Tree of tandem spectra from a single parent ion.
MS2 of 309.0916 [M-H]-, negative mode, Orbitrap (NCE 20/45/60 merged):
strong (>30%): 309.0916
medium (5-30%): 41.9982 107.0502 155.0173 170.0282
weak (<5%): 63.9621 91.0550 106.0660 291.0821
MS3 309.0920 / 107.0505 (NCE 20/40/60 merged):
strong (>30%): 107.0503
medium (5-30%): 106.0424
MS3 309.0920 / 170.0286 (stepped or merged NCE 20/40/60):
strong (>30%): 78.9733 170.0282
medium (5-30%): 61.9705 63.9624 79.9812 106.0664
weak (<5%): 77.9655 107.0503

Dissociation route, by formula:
C14H17N2O4S-, minus C7H9NO2 gives C7H8NO2S-
1. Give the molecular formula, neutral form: C14H18N2O4S
2. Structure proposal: Cc1ccccc1S(=O)(=O)NC(=O)C1CCN(C)C(=O)C1
